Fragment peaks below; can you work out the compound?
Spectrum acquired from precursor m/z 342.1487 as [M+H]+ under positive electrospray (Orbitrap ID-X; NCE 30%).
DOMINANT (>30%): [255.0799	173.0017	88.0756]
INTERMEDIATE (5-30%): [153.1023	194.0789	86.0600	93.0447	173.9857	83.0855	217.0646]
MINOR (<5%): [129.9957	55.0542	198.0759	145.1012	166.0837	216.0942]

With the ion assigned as [M+H]+, the free molecule has mass 342.1487 - 1.0073 = 341.1414.
Filtering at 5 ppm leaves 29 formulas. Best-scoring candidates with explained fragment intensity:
C15H23N3O4S +1.5 ppm, 95%
C13H25F2N3OS2 +2.1 ppm, 87%
C9H24N7O3PS +4.5 ppm, 91%
The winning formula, C15H23N3O4S, shows a +1.5 ppm deviation and RDBE 6.
Consistent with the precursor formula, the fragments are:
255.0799 C11H15N2O3S+, loss of morpholine (C4H9NO)
173.0017 C5H5N2O3S+, loss of C10H19NO
93.0447 C5H5N2+, loss of C10H19NO4S
88.0756 C4H10NO+, loss of C11H14N2O3S
86.0600 C4H8NO+, loss of C11H16N2O3S
Here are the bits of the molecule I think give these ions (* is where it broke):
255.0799 *S(=O)(=O)c1c[nH]c(C(=O)NC2CCCCC2)c1
173.0017 *NC(=O)c1cc(S(*)(=O)=O)c[nH]1
88.0756 *N1CCOCC1
86.0600 *N1CCOCC1
The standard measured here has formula C15H23N3O4S and structure c1[nH]c(C(=O)NC2CCCCC2)cc1S(=O)(=O)N1CCOCC1.
